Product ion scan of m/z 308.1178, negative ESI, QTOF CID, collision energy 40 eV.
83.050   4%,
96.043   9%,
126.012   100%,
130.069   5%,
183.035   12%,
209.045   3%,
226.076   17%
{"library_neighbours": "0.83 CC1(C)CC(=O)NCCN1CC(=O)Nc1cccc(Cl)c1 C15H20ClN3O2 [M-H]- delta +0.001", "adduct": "[M-H]-", "candidate_formulas": "C15H20ClN3O2 (+2.2 ppm), C11H24N3O3PS (-8.2 ppm), C8H16F5N5O2 (+8.6 ppm), C12H20FNO7 (+8.7 ppm), C16H23NOS2 (+9.6 ppm); 33 CHNOPSFCl formulas within 10 ppm", "formula": "C15H20ClN3O2", "fragments": "226.076 C10H13ClN3O-, 183.035 C8H8ClN2O-, 126.012 C6H5ClN-", "smiles": "CC1(C)CC(=O)NCCN1CC(=O)Nc1ccc(Cl)cc1"}
